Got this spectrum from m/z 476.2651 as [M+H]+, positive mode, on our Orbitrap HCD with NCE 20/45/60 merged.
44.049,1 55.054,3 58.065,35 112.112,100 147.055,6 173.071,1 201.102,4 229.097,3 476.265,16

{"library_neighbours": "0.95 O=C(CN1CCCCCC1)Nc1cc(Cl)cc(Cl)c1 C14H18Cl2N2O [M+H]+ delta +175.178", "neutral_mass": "475.2583", "formula": "C27H33N5O3", "groups": "amide, tertiary amine, benzene ring, piperidine", "smiles": "O=C(CN1CCCCCC1)Nc1cccc(NC(=O)C2CCN(c3nc4ccccc4o3)CC2)c1"}
